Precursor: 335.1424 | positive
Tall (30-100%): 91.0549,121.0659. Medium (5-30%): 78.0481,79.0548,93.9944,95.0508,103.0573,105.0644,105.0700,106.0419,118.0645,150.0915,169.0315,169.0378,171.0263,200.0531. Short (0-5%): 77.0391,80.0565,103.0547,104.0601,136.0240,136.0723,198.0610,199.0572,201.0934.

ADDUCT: [M+H]+
FORMULA: C17H22N2O3S
FRAGMENTS: 169.0315 C8H9O2S+; 150.0915 C9H12NO+; 121.0659 C8H9O+; 105.0700 C8H9+; 91.0549 C7H7+
DIAGNOSTIC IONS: 91.0549 = benzyl/tropylium
SMILES: CNS(=O)(=O)c1cccc(C(C)NCc2cccc(OC)c2)c1
INSTRUMENT: Bruker timsTOF Pro 2
COLLISION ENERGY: 40 eV
CCS: 183.7
